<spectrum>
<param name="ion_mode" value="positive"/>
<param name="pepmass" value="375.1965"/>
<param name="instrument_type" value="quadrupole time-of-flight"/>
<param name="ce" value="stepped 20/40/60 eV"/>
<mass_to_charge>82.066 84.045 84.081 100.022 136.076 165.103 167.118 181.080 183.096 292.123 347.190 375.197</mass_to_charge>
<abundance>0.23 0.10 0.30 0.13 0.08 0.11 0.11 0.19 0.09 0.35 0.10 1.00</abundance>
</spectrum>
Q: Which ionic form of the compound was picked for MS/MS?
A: [M+H]+
Q: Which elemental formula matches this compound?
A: C18H26N6OS
Q: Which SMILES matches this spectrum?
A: Cc1csc(C2CCN(C(=O)c3nnn(C4CCNCC4)c3C)CC2)n1
